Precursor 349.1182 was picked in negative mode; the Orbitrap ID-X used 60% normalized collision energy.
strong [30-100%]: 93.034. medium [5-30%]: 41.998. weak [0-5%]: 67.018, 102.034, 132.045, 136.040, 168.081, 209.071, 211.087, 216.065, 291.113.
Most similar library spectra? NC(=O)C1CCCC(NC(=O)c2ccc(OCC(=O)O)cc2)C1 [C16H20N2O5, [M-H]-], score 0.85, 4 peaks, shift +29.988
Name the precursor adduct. [M-H]-
Possible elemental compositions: C14H23ClN2O6 (+2.9 ppm), C20H18N2O4 (-3.4 ppm), C16H14N8O2 (+4.3 ppm), C12H19FN4O7 (+4.9 ppm); 46 CHNOPSFCl formulas within 5 ppm
Formula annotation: C20H18N2O4
Annotated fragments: 93.034 C6H5O-, 41.998 CNO-
Which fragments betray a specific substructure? 41.998 = cyanate
Which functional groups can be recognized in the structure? amide, benzene ring, furan
Any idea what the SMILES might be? O=C(COc1ccccc1)Nc1cccc(C(=O)NCc2ccco2)c1
